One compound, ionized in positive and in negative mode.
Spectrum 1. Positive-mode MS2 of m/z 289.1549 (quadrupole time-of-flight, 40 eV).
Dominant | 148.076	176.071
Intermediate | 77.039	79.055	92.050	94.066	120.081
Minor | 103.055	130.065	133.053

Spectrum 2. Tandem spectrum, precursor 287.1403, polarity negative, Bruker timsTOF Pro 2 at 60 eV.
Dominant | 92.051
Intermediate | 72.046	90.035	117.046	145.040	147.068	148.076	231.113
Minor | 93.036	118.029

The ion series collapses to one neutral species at 288.1476 from 289.1549 as [M+H]+, 288.1476 from 287.1403 as [M-H]-.
Give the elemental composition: C16H20N2O3. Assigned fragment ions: from the [M-H]- precursor, 147.068 C9H9NO-; 117.046 C7H5N2-; 92.051 C6H6N-; 90.035 C6H4N-; 72.046 C3H6NO-. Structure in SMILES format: CCC(=O)Nc1cccc(C(=O)NC2CC3CCC2O3)c1.
